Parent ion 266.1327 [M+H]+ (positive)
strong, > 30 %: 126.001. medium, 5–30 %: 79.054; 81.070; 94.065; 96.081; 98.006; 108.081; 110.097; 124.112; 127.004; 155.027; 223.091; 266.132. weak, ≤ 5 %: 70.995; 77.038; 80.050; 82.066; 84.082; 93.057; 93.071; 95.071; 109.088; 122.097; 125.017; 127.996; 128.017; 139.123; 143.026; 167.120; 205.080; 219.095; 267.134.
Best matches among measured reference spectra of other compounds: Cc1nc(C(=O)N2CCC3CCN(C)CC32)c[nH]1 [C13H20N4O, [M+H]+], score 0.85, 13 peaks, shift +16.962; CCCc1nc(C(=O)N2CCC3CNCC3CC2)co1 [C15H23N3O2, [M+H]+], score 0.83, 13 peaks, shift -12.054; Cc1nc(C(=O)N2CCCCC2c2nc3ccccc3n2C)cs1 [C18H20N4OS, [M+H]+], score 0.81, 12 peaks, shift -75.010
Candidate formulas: C13H19N3OS (+2.0 ppm), C10H20FN3O2S (-2.3 ppm), C8H14F3N7 (-3.2 ppm), C10H17F2N3O3 (+6.1 ppm), C14H20NO2P (+8.5 ppm); 15 CHNOPSFCl formulas within 10 ppm
Assigned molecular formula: C13H19N3OS
Output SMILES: C1CN(C)CC2CN(C(=O)c3cc(C)sn3)CC12
Which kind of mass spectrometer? Bruker timsTOF Pro 2
Which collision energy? 40 eV
CCS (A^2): 167.2
